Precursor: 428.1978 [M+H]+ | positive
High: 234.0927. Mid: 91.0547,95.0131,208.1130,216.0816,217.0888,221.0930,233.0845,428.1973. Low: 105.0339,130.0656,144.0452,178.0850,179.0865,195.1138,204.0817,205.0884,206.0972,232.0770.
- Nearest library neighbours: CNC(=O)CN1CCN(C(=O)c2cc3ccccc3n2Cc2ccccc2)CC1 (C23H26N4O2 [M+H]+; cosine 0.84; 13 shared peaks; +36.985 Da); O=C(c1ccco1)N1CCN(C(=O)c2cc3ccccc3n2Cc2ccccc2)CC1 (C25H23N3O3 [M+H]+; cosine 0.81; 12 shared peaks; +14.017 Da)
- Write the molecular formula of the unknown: C26H25N3O3
- What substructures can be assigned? amide; benzene ring; indole; piperidine; furan
- Predicted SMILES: O=C(NC1CCN(C(=O)c2ccco2)CC1)c1cc2ccccc2n1Cc1ccccc1
- Instrument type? Bruker timsTOF Pro 2
- Which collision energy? 20/40/60 eV combined
- CCS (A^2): 198.7
